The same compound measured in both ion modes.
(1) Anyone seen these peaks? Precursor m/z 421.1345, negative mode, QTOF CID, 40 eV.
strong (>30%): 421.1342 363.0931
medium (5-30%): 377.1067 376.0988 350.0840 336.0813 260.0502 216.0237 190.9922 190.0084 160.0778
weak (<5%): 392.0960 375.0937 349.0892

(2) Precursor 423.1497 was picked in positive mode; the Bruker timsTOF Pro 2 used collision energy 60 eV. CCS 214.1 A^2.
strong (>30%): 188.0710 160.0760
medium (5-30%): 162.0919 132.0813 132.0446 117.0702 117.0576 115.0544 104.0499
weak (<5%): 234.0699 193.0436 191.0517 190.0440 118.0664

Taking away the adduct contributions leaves 422.1418 from 421.1345 as [M-H]-, 422.1424 from 423.1497 as [M+H]+.
What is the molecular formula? C22H22N4O3S
Propose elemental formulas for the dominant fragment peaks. from the [M-H]- precursor, 363.0931 C19H15N4O2S-, 260.0502 C12H10N3O2S-, 216.0237 C10H6N3OS-, 190.0084 C8H4N3OS-, 160.0778 C10H10NO-
Top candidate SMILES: C1CN(c2nc3ccc(NC(=O)c4cccc(N5CCCC5=O)c4)cc3s2)CCO1
